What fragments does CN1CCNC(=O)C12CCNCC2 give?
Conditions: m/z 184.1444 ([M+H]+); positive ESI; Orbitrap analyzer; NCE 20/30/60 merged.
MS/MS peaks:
55.0540 0.11 C4H7+
58.0650 0.34 C3H8N+
82.0649 0.12 C5H8N+
87.0917 0.44 C4H11N2+
98.0599 0.22 C5H8NO+
124.0756 0.24 C7H10NO+
153.1024 0.12 C8H13N2O+
184.1446 1.00 C9H18N3O+
